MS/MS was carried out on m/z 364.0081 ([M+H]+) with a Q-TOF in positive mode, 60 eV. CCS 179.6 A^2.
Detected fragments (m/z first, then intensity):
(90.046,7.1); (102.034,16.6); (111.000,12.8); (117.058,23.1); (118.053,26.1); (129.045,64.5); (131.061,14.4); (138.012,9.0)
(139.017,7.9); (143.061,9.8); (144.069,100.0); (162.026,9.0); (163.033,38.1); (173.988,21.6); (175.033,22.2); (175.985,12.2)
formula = C16H11Cl2N3OS
smiles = O=C(CSc1ncnc2ccccc12)Nc1c(Cl)cccc1Cl
name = N-(2,6-dichlorophenyl)-2-(quinazolin-4-ylsulfanyl)acetamide
